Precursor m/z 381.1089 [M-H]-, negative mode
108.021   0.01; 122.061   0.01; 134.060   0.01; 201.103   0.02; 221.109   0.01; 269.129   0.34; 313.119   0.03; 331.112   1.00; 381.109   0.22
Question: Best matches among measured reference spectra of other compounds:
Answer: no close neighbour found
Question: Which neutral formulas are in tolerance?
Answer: C18H20F2N2O3S (-0.2 ppm), C16H22F3O5P (+1.3 ppm), C14H19N6O5P (+1.9 ppm), C26H16F2O (-1.9 ppm), C21H22N2OS2 (-3.1 ppm); 72 CHNOPSFCl formulas within 5 ppm
Question: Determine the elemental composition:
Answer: C18H20F2N2O3S
Question: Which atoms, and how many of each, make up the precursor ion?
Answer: C18H19F2N2O3S-
Question: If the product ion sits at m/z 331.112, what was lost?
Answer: CF2
Question: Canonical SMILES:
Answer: C(F)(F)Oc1ccccc1S(=O)(=O)Nc1cccc2c1CN(CCC)C2
Question: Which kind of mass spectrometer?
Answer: Orbitrap ID-X
Question: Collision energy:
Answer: NCE 30%
